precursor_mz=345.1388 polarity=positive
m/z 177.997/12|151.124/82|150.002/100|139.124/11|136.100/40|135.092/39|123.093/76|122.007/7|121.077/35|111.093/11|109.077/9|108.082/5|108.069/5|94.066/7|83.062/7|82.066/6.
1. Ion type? [M+H]+
2. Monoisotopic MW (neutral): 344.1307
3. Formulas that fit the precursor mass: C17H20N4O2S (+2.4 ppm), C16H22ClFN2O3 (+3.6 ppm), C13H20N4O7 (-4.9 ppm), C10H23ClFN6O2P (+6.6 ppm), C11H25ClN4O4S (+8.8 ppm); 72 CHNOPSFCl formulas within 10 ppm
4. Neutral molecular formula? C17H20N4O2S
5. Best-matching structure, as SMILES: CCc1nn(C)c(CC)c1CNC(=O)c1cnc(-c2ccco2)s1
6. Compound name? N-[(3,5-diethyl-1-methyl-1H-pyrazol-4-yl)methyl]-2-(furan-2-yl)-1,3-thiazole-5-carboxamide
7. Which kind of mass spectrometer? Bruker timsTOF Pro 2
8. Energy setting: 60 eV
9. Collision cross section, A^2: 188.6
